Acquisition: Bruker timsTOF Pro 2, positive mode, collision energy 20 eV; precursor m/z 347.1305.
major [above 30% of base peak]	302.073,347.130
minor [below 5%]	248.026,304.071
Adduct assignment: [M+H]+
Formula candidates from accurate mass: C14H23ClN4O2S (+0.6 ppm), C11H18F4N4O4 (-9.2 ppm), C9H21Cl2FN8O (+9.5 ppm), C14H22N2O6S (+9.7 ppm); 84 CHNOPSFCl formulas within 10 ppm
Empirical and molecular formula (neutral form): C14H23ClN4O2S
Fragment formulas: 302.073 C12H17ClN3O2S+, 248.026 C8H11ClN3O2S+
Identify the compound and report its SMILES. CCNc1ncc(S(=O)(=O)N2CCCC(N(C)C)C2)cc1Cl
Which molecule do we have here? 3-chloro-5-{[3-(dimethylamino)piperidin-1-yl]sulfonyl}-N-ethylpyridin-2-amine
